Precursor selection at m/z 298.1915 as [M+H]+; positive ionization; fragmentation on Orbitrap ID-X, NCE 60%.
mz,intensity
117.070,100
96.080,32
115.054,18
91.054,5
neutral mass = 297.1841
formula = C18H23N3O
precursor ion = C18H24N3O+
fragments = 117.070 C9H9+; 115.054 C9H7+; 96.080 C6H10N+
groups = secondary amine, benzene ring, piperidine
smiles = c1ccc2c(c1)CCC2c1noc(CCC2CCCNC2)n1
